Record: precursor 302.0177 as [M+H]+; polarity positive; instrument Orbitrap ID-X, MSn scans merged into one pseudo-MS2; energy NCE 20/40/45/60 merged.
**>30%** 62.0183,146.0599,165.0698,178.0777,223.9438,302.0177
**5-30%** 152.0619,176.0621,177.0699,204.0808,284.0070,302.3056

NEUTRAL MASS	301.0102
FORMULA	C15H12BrNO
FRAGMENTS	178.0777 C14H10+; 165.0698 C13H9+; 146.0599 C9H8NO+
SMILES	O=C1Cc2ccccc2C(c2ccc(Br)cc2)N1
NAME	1-(4-bromophenyl)-1,4-dihydro-3(2H)-isoquinolinone
